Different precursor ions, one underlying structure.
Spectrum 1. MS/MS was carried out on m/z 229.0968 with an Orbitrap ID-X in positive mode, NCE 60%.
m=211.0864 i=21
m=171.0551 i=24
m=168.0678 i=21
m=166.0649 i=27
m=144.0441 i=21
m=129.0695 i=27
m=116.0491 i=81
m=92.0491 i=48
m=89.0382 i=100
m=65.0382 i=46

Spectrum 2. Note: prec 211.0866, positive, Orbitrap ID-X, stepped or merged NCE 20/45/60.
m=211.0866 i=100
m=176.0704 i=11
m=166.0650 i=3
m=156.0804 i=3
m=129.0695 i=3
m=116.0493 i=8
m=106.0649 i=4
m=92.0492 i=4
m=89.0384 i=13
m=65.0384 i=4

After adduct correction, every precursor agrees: 228.0895 from 229.0968 as [M+H]+; 228.0899 from 211.0866 as [M+H-H2O]+.
1. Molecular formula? C13H12N2O2
2. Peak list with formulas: from the [M+H]+ precursor, 211.0864 C13H11N2O+, 171.0551 C10H7N2O+, 166.0649 C12H8N+, 92.0491 C6H6N+, 89.0382 C7H5+
3. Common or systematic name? 2-(3-cyclopropyl-1H-pyrazol-1-yl)benzoic acid
4. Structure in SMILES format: O=C(O)c1ccccc1-n1ccc(C2CC2)n1
